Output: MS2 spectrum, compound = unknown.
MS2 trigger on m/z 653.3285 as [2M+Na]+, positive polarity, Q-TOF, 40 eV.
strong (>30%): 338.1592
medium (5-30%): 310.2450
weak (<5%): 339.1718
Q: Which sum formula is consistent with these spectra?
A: C16H21N5O2
Q: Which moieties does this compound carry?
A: amide, pyridine
Q: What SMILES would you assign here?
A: C1CCCCn2c1nnc2C(C)NC(=O)Cn1ccccc1=O
Q: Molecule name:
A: 2-(2-oxo-1,2-dihydropyridin-1-yl)-N-(1-{5H,6H,7H,8H,9H-[1,2,4]triazolo[4,3-a]azepin-3-yl}ethyl)acetamide
